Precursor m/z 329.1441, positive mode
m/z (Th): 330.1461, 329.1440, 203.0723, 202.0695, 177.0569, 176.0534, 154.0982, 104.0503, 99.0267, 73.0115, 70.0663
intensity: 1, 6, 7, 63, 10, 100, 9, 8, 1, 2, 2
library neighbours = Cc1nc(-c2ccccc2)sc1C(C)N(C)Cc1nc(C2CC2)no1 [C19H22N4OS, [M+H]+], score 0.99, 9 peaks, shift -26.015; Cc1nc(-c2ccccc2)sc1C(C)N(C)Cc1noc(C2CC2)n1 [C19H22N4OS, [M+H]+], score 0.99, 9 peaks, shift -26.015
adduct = [M+H]+
formula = C17H20N4OS
precursor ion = C17H21N4OS+
groups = tertiary amine, benzene ring, thiazole
smiles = Cc1noc(CN(C)C(C)c2sc(-c3ccccc3)nc2C)n1
instrument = Bruker timsTOF Pro 2
collision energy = 20/40/60 eV combined
ccs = 175.3
